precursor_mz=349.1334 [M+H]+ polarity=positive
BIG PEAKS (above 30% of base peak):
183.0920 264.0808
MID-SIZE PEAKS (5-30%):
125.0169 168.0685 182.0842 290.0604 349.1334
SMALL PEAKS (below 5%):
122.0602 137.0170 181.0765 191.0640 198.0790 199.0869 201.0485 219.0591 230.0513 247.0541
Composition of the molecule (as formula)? C16H20N4O3S. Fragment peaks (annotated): 290.0604 C13H12N3O3S+; 264.0808 C12H14N3O2S+; 230.0513 C12H10N2OS+; 219.0591 C11H11N2OS+; 183.0920 C12H11N2+. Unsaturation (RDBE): 9. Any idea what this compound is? Torasemide. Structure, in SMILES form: Cc1cccc(Nc2ccncc2S(=O)(=O)NC(=O)NC(C)C)c1. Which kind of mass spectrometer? Orbitrap ID-X. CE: stepped or merged NCE 15/20/60.
